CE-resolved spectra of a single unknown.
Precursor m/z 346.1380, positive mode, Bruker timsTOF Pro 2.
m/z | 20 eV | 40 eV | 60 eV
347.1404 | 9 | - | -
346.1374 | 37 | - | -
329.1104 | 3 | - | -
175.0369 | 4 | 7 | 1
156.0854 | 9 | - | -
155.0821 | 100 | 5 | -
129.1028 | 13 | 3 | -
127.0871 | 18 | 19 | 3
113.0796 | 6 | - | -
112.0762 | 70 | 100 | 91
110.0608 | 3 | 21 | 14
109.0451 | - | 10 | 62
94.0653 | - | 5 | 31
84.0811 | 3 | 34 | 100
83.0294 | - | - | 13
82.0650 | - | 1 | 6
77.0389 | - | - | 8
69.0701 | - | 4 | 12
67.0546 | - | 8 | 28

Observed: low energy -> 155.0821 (C7H11N2O2+) base peak; high energy -> 84.0811 (C5H10N+) base peak.
- Note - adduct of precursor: [M+H]+
- Peak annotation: 155.0821 C7H11N2O2+; 129.1028 C6H13N2O+; 127.0871 C6H11N2O+; 112.0762 C6H10NO+; 94.0653 C6H8N+; 84.0811 C5H10N+; 69.0701 C5H9+; 67.0546 C5H7+
- Neutral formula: C15H18F3N3O3
- Proposed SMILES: N(Cc1ccccc1OC(F)(F)F)C(=O)N1CCC(C(N)=O)CC1
